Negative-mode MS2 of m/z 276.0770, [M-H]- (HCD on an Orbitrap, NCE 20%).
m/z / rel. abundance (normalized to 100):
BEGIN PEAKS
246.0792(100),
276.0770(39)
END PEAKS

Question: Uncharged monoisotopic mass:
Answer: 277.0851
Question: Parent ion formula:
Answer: C16H10N3O2-
Question: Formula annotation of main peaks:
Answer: 246.0792 C16H10N2O-
Question: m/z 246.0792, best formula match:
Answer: C16H10N2O-
Question: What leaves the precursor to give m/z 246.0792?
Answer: NO
Question: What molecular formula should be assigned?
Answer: C16H11N3O2
Question: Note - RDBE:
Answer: 13
Question: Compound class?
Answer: Indoles and derivatives / Hydroxyindoles
Question: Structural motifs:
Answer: benzene ring, indole
Question: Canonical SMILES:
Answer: O=Nc1c(-c2c(O)[nH]c3ccccc23)[nH]c2ccccc12
Question: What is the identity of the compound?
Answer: INDIRUBIN-3'-MONOXIME
